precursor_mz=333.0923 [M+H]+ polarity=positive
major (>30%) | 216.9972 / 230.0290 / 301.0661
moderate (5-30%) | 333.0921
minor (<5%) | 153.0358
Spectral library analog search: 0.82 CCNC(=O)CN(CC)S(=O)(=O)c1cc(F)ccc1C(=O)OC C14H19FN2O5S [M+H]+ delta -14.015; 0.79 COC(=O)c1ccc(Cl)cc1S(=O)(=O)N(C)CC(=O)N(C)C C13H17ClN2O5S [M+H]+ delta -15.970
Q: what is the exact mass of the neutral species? 332.0842
Formula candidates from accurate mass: C11H11F3N6O3 (+1.7 ppm), C13H17FN2O5S (+2.4 ppm), C13H20N2O4S2 (-4.3 ppm), C9H17FN2O10 (-5.1 ppm), C17H9FN6O (+8.5 ppm); 89 CHNOPSFCl formulas within 10 ppm
Proposed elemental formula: C13H17FN2O5S
Major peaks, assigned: 301.0661 C12H14FN2O4S+; 230.0290 C9H9FNO3S+; 216.9972 C8H6FO4S+
Putative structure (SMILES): S(=O)(=O)(c1cc(F)ccc1C(=O)OC)N(C)CC(=O)N(C)C
MS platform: Bruker timsTOF Pro 2
CE: 20 eV
CCS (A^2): 166.5
